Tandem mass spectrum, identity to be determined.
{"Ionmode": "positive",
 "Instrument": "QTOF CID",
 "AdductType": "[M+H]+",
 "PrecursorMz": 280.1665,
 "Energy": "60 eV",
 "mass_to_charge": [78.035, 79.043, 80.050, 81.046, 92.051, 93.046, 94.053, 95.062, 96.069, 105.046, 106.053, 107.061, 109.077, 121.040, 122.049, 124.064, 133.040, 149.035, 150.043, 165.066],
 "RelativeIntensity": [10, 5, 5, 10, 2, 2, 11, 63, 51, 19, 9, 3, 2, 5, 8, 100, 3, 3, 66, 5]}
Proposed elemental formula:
C14H21N3O3
Substructures:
methoxy, urea, pyridine
Candidate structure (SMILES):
COc1ncc(C)cc1NC(=O)NC1(C)CCOCC1
